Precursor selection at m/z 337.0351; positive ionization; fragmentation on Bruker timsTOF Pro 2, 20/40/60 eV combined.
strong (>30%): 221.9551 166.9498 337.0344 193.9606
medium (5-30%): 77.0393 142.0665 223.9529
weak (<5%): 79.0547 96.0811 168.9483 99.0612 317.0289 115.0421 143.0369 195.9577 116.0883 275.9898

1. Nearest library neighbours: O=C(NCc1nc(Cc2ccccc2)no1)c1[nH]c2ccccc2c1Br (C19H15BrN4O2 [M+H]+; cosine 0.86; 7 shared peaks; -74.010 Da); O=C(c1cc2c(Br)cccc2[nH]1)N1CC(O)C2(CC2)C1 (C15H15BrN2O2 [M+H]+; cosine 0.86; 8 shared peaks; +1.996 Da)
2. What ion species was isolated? [M+H]+
3. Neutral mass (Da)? 336.0274
4. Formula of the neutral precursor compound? C15H14BrFN2O
5. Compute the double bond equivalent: 9
6. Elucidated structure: O=C(c1cc2ccc(Br)cc2[nH]1)N1CC(F)(C2CC2)C1
